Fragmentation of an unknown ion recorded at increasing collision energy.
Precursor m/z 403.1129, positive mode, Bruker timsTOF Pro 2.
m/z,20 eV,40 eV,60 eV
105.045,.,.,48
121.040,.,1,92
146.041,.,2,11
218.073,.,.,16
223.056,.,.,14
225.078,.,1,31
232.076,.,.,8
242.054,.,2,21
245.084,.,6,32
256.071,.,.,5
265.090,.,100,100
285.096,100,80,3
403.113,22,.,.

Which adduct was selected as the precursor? [M+H]+. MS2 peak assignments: 285.096 C12H12F3N4O+; 242.054 C10H7F3N3O+; 225.078 C12H9N4O+; 146.041 C6H6F2NO+; 121.040 C6H5N2O+; 105.045 C6H5N2+. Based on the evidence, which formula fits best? C18H13F3N6O2. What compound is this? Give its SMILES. N#Cc1ccc(C(=O)N2CCC(c3nc(-c4cccnc4)no3)(C(F)(F)F)C2)[nH]1.
